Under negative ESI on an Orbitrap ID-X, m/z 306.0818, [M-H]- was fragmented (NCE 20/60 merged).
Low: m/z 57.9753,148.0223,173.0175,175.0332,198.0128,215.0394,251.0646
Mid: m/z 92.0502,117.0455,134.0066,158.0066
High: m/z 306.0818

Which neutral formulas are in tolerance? C16H13N5S (-0.3 ppm), C10H20F3NO2S2 (+1.0 ppm), C7H13F4N5O4 (-4.2 ppm), C13H20ClFNO2P (-4.4 ppm), C18H14ClN3 (+4.7 ppm); 24 CHNOPSFCl formulas within 5 ppm. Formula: C16H13N5S. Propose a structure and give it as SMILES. Nc1[nH]nc(Nc2ccccc2)c1-c1nc2ccccc2s1.
